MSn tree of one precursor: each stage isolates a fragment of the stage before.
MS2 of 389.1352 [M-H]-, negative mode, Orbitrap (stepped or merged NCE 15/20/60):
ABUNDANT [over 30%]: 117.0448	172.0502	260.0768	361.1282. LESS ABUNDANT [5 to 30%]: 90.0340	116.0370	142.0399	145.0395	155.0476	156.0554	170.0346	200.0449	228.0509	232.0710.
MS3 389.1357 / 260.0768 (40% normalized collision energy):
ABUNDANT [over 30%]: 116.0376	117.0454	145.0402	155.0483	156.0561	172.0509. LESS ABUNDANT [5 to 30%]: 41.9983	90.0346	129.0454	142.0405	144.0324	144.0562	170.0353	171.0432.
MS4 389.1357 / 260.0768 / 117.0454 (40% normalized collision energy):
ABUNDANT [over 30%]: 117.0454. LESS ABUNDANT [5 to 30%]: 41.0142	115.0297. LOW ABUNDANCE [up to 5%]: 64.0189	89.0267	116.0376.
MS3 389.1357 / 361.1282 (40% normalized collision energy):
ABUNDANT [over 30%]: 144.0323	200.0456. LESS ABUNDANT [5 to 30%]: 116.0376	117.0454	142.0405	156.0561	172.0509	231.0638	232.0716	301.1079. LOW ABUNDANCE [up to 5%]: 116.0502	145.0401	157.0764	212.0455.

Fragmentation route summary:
C20H17N6O3-, minus N2 gives C20H17N4O3-
Which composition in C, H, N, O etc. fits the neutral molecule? C20H18N6O3. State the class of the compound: Benzene and substituted derivatives. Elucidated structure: COC(=O)C(Cc1c[nH]c2ccccc12)NC(=O)c1ccc(-n2cnnn2)cc1.
